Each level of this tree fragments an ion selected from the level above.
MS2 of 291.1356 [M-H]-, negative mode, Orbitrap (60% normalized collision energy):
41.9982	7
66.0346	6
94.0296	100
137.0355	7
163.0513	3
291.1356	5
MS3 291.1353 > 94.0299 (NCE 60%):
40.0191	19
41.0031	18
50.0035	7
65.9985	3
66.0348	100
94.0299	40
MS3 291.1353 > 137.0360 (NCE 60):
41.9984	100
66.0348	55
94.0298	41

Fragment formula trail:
C15H19N2O4- -(C10H15NO3)-> C5H4NO-
C15H19N2O4- -(C9H14O2)-> C6H5N2O2-
formula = C15H20N2O4
smiles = O=C(NC1CCOC2(CCOCC2)C1)c1cncc(O)c1
